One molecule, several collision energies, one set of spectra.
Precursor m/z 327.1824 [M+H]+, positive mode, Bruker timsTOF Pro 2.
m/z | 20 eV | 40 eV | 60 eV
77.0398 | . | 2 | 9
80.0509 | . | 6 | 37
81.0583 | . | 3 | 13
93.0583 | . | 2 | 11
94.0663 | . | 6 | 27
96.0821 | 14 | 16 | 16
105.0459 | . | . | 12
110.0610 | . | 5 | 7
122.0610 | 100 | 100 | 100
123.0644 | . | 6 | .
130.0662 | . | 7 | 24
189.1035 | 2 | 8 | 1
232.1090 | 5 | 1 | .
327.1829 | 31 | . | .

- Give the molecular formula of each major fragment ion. 130.0662 C9H8N+, 122.0610 C7H8NO+, 105.0459 C6H5N2+, 96.0821 C6H10N+, 94.0663 C6H8N+, 93.0583 C6H7N+, 81.0583 C5H7N+, 80.0509 C5H6N+
- Formula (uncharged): C18H22N4O2
- Assigned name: 1,3-dimethyl-N-{[(2R,3S)-1-methyl-5-oxo-2-(pyridin-4-yl)pyrrolidin-3-yl]methyl}-1H-pyrrole-2-carboxamide
- Proposed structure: Cc1ccn(C)c1C(=O)NCC1CC(=O)N(C)C1c1ccncc1
